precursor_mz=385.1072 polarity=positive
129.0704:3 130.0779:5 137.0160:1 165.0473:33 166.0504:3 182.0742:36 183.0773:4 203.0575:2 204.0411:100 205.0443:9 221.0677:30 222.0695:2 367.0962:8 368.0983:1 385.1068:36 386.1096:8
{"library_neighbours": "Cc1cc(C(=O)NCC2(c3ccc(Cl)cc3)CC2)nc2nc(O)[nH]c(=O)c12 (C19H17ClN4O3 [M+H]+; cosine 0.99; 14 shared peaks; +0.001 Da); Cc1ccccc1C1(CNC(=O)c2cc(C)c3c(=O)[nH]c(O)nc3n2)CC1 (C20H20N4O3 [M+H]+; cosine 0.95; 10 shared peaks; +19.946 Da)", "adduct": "[M+H]+", "candidate_formulas": "C19H17ClN4O3 (+2.6 ppm), C16H21Cl2F3N2O (+4.2 ppm), C14H14F6N4O2 (-5.7 ppm), C19H22F2O2S2 (-7.8 ppm), C15H13ClN10O (+9.6 ppm); 173 CHNOPSFCl formulas within 10 ppm", "formula": "C19H17ClN4O3", "smiles": "Cc1cc(C(=O)NCC2(c3cccc(Cl)c3)CC2)nc2nc(O)[nH]c(=O)c12", "instrument": "Bruker timsTOF Pro 2", "collision_energy": "20 eV", "ccs": "186.0"}
